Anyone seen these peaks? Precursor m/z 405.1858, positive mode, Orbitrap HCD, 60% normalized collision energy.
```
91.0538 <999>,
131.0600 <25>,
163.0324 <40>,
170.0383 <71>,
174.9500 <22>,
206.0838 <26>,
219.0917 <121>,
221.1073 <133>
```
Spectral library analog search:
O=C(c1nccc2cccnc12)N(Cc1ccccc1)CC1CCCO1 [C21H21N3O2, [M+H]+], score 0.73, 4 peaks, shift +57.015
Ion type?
[M+H]+
Determine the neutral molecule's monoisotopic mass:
404.1783
Formulas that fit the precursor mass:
C22H24N6S (+0.5 ppm), C21H29ClN4S (-4.0 ppm), C24H25ClN4 (+4.3 ppm); 61 CHNOPSFCl formulas within 5 ppm
Predicted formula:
C22H24N6S
Can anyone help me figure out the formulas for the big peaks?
221.1073 C15H13N2+, 219.0917 C15H11N2+, 163.0324 C8H7N2S+, 91.0538 C7H7+
Suggested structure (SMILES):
c1ccc(Cn2c(CSc3nnnn3C3CCCCC3)nc3ccccc32)cc1
